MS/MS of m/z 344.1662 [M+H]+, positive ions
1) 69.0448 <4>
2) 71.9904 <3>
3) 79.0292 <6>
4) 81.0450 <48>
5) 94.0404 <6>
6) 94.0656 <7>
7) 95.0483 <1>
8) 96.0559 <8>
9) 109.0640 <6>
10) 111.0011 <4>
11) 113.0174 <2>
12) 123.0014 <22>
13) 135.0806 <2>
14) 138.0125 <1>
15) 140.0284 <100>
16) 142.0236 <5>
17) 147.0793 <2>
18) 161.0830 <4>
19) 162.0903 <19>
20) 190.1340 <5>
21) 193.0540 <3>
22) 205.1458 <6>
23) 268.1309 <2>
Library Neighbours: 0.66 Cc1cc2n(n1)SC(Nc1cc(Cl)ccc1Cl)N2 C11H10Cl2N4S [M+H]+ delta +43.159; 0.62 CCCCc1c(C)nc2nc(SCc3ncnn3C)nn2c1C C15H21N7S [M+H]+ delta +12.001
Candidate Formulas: C14H28Cl2FN3O (-1.2 ppm), C16H21N7S (+2.9 ppm), C14H24F3NO5 (-5.1 ppm), C18H21F4NO (+8.7 ppm); 47 CHNOPSFCl formulas within 10 ppm
Formula: C16H21N7S
Precursor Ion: C16H22N7S+
Fragments: 205.1458 C11H17N4+; 162.0903 C8H10N4+; 140.0284 C5H6N3S+; 123.0014 C5H3N2S+; 109.0640 C5H7N3+; 96.0559 C4H6N3+; 81.0450 C4H5N2+; 79.0292 C4H3N2+
Rdbe: 10
Groups: thioether; pyrimidine
Smiles: CCCCc1c(C)nc2nc(SCc3nccc(N)n3)nn2c1C
Name: 2-[({6-butyl-5,7-dimethyl-[1,2,4]triazolo[1,5-a]pyrimidin-2-yl}sulfanyl)methyl]pyrimidin-4-amine
Instrument: Bruker timsTOF Pro 2
Collision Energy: 60 eV
Ccs: 188.2
